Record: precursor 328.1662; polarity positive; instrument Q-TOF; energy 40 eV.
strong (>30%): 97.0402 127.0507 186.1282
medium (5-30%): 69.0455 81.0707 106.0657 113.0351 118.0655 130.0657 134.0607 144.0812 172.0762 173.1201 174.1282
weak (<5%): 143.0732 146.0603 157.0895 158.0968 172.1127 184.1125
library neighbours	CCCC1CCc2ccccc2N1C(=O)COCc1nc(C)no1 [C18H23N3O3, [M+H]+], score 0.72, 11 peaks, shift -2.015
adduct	[M+H]+
neutral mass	327.1583
formula	C18H21N3O3
fragments	186.1282 C13H16N+, 127.0507 C5H7N2O2+, 97.0402 C4H5N2O+
rdbe	10
groups	amide; benzene ring
smiles	Cc1noc(COCC(=O)N2CC3(CCCC3)c3ccccc32)n1
